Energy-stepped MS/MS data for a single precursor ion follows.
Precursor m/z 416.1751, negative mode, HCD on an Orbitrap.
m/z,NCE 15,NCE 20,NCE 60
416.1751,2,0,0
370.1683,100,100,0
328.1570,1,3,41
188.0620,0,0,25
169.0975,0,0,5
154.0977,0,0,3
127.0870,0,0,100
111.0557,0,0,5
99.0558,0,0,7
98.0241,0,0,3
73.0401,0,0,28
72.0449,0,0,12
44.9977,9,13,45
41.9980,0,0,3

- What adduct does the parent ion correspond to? [M+HCOO]-
- Which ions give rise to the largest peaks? 370.1683 C19H21FN5O2-, 73.0401 C2H5N2O-, 72.0449 C3H6NO-
- Which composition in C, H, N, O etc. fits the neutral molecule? C19H22FN5O2
- Any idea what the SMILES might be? C1CC(NC(=O)CNC(C)=O)CCN1c1ccc(-c2cccc(F)c2)nn1
